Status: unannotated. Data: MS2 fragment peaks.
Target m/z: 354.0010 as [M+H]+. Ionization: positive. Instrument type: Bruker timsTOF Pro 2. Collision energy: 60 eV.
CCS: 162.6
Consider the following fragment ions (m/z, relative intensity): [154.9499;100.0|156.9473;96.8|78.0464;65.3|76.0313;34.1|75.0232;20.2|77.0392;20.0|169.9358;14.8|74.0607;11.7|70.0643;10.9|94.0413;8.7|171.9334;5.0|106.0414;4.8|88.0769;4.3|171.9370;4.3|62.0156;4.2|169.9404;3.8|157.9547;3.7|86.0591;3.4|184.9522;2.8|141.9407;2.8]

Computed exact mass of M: 352.9933. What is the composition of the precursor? C11H17BrNO5S+. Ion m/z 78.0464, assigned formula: C6H6+. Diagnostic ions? 77.0392 = phenyl. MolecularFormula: C11H16BrNO5S. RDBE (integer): 4. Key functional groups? alcohol; methoxy; sulfonamide; benzene ring; aryl bromide. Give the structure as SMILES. COc1ccc(Br)cc1S(=O)(=O)N(CCO)CCO. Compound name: 5-bromo-N,N-bis(2-hydroxyethyl)-2-methoxybenzene-1-sulfonamide.
